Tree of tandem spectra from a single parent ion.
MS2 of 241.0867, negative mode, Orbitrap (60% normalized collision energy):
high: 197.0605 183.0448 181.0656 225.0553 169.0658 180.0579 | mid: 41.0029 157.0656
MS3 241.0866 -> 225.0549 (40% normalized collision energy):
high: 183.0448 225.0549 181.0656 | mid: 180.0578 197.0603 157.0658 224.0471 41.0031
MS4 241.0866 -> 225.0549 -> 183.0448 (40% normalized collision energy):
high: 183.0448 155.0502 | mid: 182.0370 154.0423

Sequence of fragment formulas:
C15H13O3- -(CH4)-> C14H9O3- -(C2H2O)-> C12H7O2-
adduct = [M-H]-
formula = C15H14O3
np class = Shikimates and Phenylpropanoids; Stilbenoids; Monomeric stilbenes
smiles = COc1cc(O)cc(C=Cc2cccc(O)c2)c1
name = Thunalbene
main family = Orchidaceae
